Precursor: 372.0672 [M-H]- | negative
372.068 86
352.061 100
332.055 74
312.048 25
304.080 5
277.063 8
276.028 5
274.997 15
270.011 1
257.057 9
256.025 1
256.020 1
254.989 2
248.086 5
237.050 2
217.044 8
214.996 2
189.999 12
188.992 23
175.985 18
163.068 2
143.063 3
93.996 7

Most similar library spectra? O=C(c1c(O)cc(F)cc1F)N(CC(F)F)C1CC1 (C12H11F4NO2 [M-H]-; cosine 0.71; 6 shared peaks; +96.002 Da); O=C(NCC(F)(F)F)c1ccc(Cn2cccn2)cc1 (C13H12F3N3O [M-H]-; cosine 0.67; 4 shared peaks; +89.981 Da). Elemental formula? C12H18F3N3O3S2. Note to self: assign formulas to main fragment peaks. 352.061 C12H16F2N3O3S2-; 332.055 C12H15FN3O3S2-; 312.048 C12H14N3O3S2-; 277.063 C11H12F3N2OS-; 257.057 C11H11F2N2OS-; 189.999 C6H8NO2S2-; 175.985 C5H6NO2S2-; 93.996 CH4NO2S-. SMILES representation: CNS(=O)(=O)c1ccc(CNC(=O)C(C)N(C)CC(F)(F)F)s1. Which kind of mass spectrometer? Bruker timsTOF Pro 2. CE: 20 eV. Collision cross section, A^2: 178.8.
